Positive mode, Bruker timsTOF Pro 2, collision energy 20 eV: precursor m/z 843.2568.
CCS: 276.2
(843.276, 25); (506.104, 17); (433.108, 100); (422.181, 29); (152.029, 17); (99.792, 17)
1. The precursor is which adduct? [2M+H]+
2. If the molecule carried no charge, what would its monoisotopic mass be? 421.1249
3. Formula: C20H18F3N3O4
